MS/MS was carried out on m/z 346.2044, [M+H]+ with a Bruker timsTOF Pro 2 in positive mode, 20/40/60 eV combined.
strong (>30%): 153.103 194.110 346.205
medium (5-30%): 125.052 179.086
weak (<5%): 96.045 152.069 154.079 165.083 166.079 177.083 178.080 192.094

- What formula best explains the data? C18H24FN5O
- Structure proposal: CCc1ncnc(N2CCC(Oc3ccnc(CN(C)C)c3)C2)c1F
